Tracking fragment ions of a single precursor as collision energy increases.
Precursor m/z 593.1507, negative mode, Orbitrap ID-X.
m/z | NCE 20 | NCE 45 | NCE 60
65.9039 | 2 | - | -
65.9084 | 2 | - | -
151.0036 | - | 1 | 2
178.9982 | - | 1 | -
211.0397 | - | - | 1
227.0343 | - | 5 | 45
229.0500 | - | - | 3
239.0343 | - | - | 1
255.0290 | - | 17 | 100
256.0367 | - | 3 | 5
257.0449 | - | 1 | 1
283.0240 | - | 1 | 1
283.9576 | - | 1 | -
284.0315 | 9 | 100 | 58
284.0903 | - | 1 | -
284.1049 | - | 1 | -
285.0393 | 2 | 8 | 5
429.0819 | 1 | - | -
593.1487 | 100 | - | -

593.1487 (C27H29O15-) dominates at low energy and 255.0290 (C14H7O5-) at high energy.
ADDUCT: [M-H]-
FRAGMENTS: 284.0315 C15H8O6-; 255.0290 C14H7O5-
FORMULA: C27H30O15
CLASS: Phenylpropanoids and polyketides > Flavonoids > Flavonoid glycosides
NP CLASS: Shikimates and Phenylpropanoids / Flavonoids
SMILES: CC1OC(OC2C(Oc3c(-c4ccc(O)cc4)oc4cc(O)cc(O)c4c3=O)OC(CO)C(O)C2O)C(O)C(O)C1O
NAME: kaempferol 3-neohesperidoside
REPORTED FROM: Ginkgo biloba, Clitoria ternatea, Allium ursinum, Mallotus metcalfianus and 8 more
